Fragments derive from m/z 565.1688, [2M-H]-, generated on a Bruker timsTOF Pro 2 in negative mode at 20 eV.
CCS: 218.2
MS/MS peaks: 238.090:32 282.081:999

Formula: C13H17NO4S
Fragments: 282.081 C13H16NO4S-; 238.090 C12H16NO2S-
Smiles: O=S(=O)(c1ccc(C)c(C)c1)N1CCC(C(=O)O)C1
